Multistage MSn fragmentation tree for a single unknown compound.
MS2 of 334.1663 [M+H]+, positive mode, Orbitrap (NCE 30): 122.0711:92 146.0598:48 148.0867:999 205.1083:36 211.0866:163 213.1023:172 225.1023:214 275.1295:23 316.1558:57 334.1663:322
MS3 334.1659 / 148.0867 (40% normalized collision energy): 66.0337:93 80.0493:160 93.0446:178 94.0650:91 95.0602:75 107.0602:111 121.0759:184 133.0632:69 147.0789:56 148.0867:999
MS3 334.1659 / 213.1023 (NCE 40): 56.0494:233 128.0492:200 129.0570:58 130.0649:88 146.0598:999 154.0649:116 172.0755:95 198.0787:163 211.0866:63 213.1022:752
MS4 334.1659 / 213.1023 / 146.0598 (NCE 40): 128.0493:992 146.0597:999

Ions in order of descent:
C19H20N5O+, minus C11H10N2O gives C8H10N3+
C19H20N5O+, minus C6H7N3 gives C13H13N2O+
What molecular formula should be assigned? C19H19N5O. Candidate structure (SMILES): Cc1ccc(N2CC(N(C)C(=O)c3nccc4ccccc34)C2)nn1.
